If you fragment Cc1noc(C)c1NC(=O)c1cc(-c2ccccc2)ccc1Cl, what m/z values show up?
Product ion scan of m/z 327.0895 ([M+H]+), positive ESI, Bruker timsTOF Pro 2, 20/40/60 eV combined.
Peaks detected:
over 30%: 152.063 215.027 | up to 5%: 151.055 187.032
Ion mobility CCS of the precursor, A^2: 183.8
